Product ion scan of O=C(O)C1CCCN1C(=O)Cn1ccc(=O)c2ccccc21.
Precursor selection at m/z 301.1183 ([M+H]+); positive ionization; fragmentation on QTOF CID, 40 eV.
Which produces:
strong (>30%): 146.061 [C9H8NO+] 70.065 [C4H8N+] 112.076 [C6H10NO+] 98.061 [C5H8NO+] 100.076 [C5H10NO+] 158.060 [C10H8NO+] 301.119 [C16H17N2O4+] 186.055 [C11H8NO2+] 128.071 [C6H10NO2+] 204.066 159.068 [C10H9NO+]
medium (5-30%): 273.123 [C15H17N2O3+] 114.055 [C5H8NO2+] 130.065 [C9H8N+] 96.045 [C5H6NO+] 156.066 [C7H10NO3+]
Ion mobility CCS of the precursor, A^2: 166.2
